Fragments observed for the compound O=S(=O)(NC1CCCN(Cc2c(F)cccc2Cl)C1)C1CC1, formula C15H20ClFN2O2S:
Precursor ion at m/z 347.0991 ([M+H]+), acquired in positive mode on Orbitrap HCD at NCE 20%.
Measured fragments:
tall: 347.099 | medium: 226.080 | short: 143.006
